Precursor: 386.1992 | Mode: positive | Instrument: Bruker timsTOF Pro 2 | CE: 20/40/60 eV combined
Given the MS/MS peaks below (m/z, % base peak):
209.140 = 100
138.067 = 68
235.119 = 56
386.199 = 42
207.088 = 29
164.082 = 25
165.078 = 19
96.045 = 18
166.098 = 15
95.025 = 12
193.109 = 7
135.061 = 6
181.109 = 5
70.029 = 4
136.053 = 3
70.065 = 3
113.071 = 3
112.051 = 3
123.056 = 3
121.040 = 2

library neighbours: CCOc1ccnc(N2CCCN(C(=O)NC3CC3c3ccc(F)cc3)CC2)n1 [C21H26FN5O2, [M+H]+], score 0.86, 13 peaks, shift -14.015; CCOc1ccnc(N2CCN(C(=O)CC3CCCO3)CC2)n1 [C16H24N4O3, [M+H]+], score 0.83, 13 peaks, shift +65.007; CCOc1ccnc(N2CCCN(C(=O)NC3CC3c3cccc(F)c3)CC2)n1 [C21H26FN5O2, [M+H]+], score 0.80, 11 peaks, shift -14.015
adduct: [M+H]+
candidate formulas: C14H32ClN5O3S (+1.3 ppm), C20H24FN5O2 (+1.4 ppm), C12H31N7O3S2 (-2.7 ppm), C16H30ClF2N3O3 (-6.4 ppm), C17H34ClFNO3P (-7.7 ppm); 57 CHNOPSFCl formulas within 10 ppm
formula: C20H24FN5O2
fragments: 235.119 C11H15N4O2+; 207.088 C9H11N4O2+; 138.067 C6H8N3O+
smiles: CCOc1ccnc(N2CCN(C(=O)NC3CC3c3ccc(F)cc3)CC2)n1
name: 4-(4-ethoxypyrimidin-2-yl)-N-[(1R,2S)-2-(4-fluorophenyl)cyclopropyl]piperazine-1-carboxamide
